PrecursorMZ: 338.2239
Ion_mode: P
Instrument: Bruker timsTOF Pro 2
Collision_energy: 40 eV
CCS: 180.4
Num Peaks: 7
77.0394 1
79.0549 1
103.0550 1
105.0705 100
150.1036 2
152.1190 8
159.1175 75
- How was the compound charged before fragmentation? [M+H]+
- What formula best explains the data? C21H27N3O
- Molecular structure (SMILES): Cc1cccc(C2(C(=O)N3CCC(c4ccn[nH]4)CC3)CCCC2)c1
